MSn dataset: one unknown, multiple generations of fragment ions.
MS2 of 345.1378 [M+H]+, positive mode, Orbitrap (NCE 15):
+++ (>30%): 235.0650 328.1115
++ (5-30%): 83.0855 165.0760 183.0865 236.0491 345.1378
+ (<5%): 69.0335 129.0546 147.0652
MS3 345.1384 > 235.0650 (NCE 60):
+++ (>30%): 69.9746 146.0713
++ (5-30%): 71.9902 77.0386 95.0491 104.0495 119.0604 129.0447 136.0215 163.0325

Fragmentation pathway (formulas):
C17H21N4O2S+ -(C7H10O)-> C10H11N4OS+
- Which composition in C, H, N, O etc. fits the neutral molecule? C17H20N4O2S
- Tentative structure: NC(=O)c1nc(Nc2ccccc2)sc1NC(=O)C1CCCCC1
